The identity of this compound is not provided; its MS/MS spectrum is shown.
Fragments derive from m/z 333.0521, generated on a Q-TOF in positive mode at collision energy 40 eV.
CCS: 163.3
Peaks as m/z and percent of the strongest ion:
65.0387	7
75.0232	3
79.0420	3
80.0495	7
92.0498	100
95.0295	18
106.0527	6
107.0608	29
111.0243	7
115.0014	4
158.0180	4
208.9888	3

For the [M+H]+ case the neutral comes to 333.0521 - 1.0073 = 332.0448 Da.
Of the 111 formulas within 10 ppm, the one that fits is C13H11F3N2O3S (+1.7 ppm, RDBE 8).
Identify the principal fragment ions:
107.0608 C6H7N2+, loss of C7H5F3O3S
106.0527 C6H6N2+, loss of C7H6F3O3S
92.0498 C6H6N+, loss of C7H6F3NO3S
80.0495 C5H6N+, loss of C8H6F3NO3S
65.0387 C5H5+, loss of C8H7F3N2O3S
Fragment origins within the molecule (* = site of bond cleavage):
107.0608 *NCc1ccccn1
106.0527 *NCc1ccccn1
92.0498 *Cc1ccccn1
80.0495 *c1ccccn1
The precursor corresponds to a C13H11F3N2O3S species with structure O=S(=O)(NCc1ccccn1)c1ccccc1OC(F)(F)F.
